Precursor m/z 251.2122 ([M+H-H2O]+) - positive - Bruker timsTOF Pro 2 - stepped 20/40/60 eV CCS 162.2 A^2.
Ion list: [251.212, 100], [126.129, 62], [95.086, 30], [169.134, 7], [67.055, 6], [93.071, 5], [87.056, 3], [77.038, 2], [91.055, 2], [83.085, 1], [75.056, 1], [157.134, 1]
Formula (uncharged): C15H28N2O2
What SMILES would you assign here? CC(NC(=O)N(C)CC1CCCCC1O)C1CCC1
